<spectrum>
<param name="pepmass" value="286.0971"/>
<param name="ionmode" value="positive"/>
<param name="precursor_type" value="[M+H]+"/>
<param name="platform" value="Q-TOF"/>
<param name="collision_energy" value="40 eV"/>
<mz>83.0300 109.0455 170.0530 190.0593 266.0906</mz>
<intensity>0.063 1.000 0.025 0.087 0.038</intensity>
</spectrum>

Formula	C13H11F4N3
Smiles	Cc1cc(C(F)(F)F)nc(NCc2ccc(F)cc2)n1
